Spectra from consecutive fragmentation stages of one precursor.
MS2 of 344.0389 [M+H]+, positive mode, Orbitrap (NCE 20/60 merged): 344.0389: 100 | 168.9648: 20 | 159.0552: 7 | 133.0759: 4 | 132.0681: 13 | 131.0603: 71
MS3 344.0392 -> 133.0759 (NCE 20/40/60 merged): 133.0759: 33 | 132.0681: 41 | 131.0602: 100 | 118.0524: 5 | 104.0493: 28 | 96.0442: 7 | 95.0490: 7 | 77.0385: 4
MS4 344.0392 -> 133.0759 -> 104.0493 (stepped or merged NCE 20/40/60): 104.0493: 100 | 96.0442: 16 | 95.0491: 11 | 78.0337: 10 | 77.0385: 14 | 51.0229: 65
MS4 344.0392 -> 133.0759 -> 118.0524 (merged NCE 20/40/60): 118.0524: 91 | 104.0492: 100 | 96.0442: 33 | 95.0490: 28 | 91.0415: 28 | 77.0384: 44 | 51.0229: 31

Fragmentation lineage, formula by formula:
C16H15BrN3O+ -(C8H6BrNO)-> C8H9N2+ -(CH3N)-> C7H6N+
C16H15BrN3O+ -(C8H6BrNO)-> C8H9N2+ -(CH3)-> C7H6N2+
Formula: C16H14BrN3O
Smiles: O=C(Cc1c[nH]c2ncccc12)NCc1cccc(Br)c1
Name: N-[(3-BROMOPHENYL)METHYL]-2-{1H-PYRROLO[2,3-B]PYRIDIN-3-YL}ACETAMIDE
